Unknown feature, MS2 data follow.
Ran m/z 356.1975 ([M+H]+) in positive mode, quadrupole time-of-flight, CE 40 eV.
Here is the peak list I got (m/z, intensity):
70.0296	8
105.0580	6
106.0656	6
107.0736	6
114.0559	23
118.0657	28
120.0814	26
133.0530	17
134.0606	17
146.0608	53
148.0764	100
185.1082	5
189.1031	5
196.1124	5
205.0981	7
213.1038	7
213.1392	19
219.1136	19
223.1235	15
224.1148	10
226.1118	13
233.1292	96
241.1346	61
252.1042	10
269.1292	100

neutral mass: 355.1896
precursor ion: C20H26N3O3+
neutral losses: C4H9NO (morpholine) to 269.1292
formula: C20H25N3O3
groups: amide; aniline nitrogen; benzene ring; morpholine
smiles: Cc1c(NCc2noc3c2CCCC3)cccc1C(=O)N1CCOCC1
